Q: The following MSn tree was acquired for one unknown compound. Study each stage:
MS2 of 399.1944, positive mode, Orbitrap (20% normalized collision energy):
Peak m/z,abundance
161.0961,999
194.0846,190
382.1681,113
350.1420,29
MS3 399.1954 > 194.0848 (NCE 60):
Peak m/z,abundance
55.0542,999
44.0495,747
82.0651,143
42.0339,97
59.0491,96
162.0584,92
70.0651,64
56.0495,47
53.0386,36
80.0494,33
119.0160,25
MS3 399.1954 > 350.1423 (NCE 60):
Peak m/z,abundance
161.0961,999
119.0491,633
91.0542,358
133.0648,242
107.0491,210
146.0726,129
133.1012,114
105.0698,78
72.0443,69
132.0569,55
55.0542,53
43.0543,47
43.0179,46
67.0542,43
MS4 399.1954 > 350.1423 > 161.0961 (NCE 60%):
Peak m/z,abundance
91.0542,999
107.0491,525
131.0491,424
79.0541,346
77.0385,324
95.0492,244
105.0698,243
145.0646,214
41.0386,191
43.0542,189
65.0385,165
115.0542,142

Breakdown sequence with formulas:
C19H31N2O5S+ -(C12H15NO2)-> C7H16NO3S+
C19H31N2O5S+ -(CH7NO)-> C18H24NO4S+ -(C7H11NO3S)-> C11H13O+
Adduct: [M+NH4]+
Formula: C19H27NO5S
Smiles: COCCN(C(=O)C1CC(C)(C)Oc2ccccc21)C1CCS(=O)(=O)C1
Name: N-(1,1-dioxo-1lambda6-thiolan-3-yl)-N-(2-methoxyethyl)-2,2-dimethyl-3,4-dihydro-2H-1-benzopyran-4-carboxamide
